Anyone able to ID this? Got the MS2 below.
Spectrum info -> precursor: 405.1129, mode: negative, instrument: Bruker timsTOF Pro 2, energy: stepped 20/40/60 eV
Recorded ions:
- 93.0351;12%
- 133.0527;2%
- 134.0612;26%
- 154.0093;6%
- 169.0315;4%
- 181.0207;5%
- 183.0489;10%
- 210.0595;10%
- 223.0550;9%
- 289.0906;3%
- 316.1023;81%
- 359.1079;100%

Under [M+HCOO]-, neutral M equals 405.1129 - 44.9982 = 360.1147 Da.
Within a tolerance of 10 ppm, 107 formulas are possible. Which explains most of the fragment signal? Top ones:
C18H20N2O4S +0.9 ppm, 100%
C11H20N8O2S2 -1.0 ppm, 100%
C19H16N6S -2.8 ppm, 100%
No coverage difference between C18H20N2O4S and C19H16N6S was observed; formula = C18H20N2O4S (+0.9 ppm, RDBE 10).
Proposed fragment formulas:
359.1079 C18H19N2O4S-, loss of formic acid from the adduct (CH2O2)
316.1023 C17H18NO3S-, loss of C2H3NO3
223.0550 C10H11N2O2S-, loss of C9H10O4
210.0595 C10H12NO2S-, loss of C9H9NO4
183.0489 C9H11O2S-, loss of C10H10N2O4
181.0207 C8H7NO2S-, loss of C11H14NO4
154.0093 C7H6O2S-, loss of C12H15N2O4
134.0612 C8H8NO-, loss of C11H13NO5S
93.0351 C6H5O-, loss of C13H16N2O5S
Annotation: C(C)S(=O)(=O)c1ccc(CNC(=O)NC2COc3ccccc32)cc1, C18H20N2O4S
